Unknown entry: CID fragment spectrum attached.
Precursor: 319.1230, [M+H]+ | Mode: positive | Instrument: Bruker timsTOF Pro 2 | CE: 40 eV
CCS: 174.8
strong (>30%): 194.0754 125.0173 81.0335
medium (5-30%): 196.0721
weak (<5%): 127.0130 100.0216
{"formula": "C15H18N4O2S", "smiles": "C(NC(=O)C1CCCN1c1nnc(C2CC2)s1)c1ccco1"}
